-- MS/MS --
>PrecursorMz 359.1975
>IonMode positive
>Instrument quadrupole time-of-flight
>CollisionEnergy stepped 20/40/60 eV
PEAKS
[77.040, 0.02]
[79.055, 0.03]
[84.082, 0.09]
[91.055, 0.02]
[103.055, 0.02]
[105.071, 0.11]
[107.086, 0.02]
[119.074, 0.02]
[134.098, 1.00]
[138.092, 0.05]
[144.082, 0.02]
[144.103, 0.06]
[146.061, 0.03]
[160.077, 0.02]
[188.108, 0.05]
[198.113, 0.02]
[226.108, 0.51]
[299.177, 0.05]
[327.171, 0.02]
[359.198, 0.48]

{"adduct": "[M+H]+", "formula": "C20H26N2O4", "rdbe": "9", "smiles": "COC(=O)C1CCCCN1C(=O)C1CC(=O)N(c2cccc(C)c2C)C1"}
